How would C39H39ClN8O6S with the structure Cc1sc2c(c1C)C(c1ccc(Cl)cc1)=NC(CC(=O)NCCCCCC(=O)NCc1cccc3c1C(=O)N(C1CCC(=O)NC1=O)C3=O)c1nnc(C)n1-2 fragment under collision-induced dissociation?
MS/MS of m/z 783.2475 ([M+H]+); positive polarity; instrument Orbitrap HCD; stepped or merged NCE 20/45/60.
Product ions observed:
> 30 %: [218.0750 [C11H12N3S+] 238.0565 341.0626 383.0734]
5–30 %: [246.0697 [C12H12N3OS+] 271.0719 273.0256 288.0984 [C14H14N3O4+] 289.0569 314.0521 342.0698 355.0757]
